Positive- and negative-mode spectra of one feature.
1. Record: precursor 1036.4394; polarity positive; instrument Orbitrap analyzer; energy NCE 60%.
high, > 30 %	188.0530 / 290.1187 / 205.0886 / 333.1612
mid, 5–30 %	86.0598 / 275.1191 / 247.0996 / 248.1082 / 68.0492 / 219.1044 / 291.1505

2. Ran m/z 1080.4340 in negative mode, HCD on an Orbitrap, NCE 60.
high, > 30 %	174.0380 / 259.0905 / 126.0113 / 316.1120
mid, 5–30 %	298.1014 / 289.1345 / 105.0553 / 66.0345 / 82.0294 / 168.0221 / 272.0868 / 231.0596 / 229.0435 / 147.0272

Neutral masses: 1035.4321 from 1036.4394 as [M+H]+; 1035.4358 from 1080.4340 as [M+HCOO]-.
Q: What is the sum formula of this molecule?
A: C55H66ClN7O9S
Q: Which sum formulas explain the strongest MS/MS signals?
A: from the [M+HCOO]- precursor, 298.1014 C16H16N3OS-, 259.0905 C14H15N2OS-, 126.0113 C6H5ClN-, 82.0294 C4H4NO-, 66.0345 C4H4N-
Q: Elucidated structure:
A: O=C(NCc1ccc(-c2scnc2C)cc1)C1CC(O)CN1C(=O)C(NC(=O)COCCOCCOCCNC(=O)c1ccc(-c2ccc3c(c2)C(Nc2ccc(Cl)cc2)CC(C)N3C(C)=O)cc1)C(C)(C)C
Q: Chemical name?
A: MZP-54
